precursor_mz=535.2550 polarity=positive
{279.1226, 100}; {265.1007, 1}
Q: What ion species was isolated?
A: [2M+Na]+
Q: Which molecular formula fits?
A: C14H16N4O
Q: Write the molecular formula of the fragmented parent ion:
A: C28H32N8NaO2+
Q: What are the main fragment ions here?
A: 279.1226 C14H16N4NaO+
Q: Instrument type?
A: Bruker timsTOF Pro 2
Q: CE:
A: 20/40/60 eV combined
Q: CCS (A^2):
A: 211.2
